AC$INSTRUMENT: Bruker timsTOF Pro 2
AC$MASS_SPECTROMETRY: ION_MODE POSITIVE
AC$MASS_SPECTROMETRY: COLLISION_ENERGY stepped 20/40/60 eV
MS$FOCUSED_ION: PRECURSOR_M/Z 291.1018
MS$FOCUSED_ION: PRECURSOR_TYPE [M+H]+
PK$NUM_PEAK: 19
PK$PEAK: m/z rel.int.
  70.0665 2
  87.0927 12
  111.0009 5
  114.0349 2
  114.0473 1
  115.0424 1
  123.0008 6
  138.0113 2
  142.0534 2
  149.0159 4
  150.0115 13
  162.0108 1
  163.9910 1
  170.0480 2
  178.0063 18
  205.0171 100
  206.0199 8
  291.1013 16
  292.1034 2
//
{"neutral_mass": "290.0934", "precursor_ion": "C14H16ClN4O+", "fragments": "205.0171 C10H6ClN2O+, 111.0009 C6H4Cl+, 87.0927 C4H11N2+", "formula": "C14H15ClN4O", "rdbe": "9", "groups": "amide, primary amine, benzene ring, pyrrolidine, pyrazole, aryl chloride", "smiles": "c1(-c2n[nH]cc2C(=O)N2CCC(N)C2)ccccc1Cl"}
